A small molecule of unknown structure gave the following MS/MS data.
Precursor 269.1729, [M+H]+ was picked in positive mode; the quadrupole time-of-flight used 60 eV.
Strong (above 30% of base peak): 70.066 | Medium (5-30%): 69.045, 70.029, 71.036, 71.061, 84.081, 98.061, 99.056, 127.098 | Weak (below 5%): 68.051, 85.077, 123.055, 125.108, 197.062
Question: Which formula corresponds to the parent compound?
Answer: C11H20N6O2
Question: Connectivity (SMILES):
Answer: CC(NC(=O)C(C)n1nnnc1C(C)(C)C)C(N)=O
